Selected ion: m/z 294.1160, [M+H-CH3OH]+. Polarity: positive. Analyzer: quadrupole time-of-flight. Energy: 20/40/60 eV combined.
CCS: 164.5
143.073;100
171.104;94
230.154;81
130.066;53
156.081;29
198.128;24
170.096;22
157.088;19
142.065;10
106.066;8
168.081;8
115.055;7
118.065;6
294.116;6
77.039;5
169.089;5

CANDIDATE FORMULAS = C16H23NO4S (+0.5 ppm), C9H23N7O2S2 (-1.6 ppm), C11H18F3N5O3 (-3.8 ppm), C16H20FNO5 (+7.3 ppm), C13H27NO4S2 (-9.9 ppm); 38 CHNOPSFCl formulas within 10 ppm
FORMULA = C16H23NO4S
DIAGNOSTIC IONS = 77.039 = phenyl
SMILES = COC(CS(=O)(=O)N1CC2(CCCC2)c2ccccc21)OC
